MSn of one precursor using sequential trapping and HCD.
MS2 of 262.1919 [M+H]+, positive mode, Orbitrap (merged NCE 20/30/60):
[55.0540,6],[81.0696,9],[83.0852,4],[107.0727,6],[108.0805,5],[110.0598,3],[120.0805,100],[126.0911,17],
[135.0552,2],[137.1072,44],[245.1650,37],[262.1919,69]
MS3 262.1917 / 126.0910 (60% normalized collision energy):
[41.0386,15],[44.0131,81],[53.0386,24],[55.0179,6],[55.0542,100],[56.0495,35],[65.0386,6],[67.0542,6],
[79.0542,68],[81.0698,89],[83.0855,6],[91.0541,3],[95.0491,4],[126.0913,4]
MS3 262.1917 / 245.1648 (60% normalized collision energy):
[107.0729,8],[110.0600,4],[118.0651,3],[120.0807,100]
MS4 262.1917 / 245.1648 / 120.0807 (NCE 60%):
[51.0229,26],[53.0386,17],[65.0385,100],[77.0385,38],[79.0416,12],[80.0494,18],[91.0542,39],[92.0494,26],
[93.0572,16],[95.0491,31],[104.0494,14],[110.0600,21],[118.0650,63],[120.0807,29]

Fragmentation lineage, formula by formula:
C15H24N3O+, minus C8H12N2 gives C7H12NO+
C15H24N3O+, minus H3N gives C15H21N2O+, minus C7H11NO gives C8H10N+
Candidate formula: C15H23N3O. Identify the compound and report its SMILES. Cc1ccncc1CCNC(=O)C1CCC(N)CC1.
